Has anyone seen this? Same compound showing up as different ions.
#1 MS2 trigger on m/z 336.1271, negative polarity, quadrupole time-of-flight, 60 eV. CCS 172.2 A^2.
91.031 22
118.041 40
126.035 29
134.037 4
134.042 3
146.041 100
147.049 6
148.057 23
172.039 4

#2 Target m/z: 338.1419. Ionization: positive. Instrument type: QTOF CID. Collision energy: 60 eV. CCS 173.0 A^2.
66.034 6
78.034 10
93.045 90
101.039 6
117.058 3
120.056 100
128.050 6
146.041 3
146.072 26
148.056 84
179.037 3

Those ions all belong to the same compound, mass 337.1344 from 336.1271 as [M-H]-; 337.1346 from 338.1419 as [M+H]+.
1. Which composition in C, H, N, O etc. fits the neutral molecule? C18H16FN5O
2. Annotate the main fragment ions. from the [M+H]+ precursor, 148.056 C9H7FN+; 146.072 C8H8N3+; 120.056 C6H6N3+; 101.039 C8H5+; 66.034 C4H4N+
3. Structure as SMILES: CC(NC(=O)Cc1c[nH]c2cc(F)ccc12)c1nnc2ccccn12
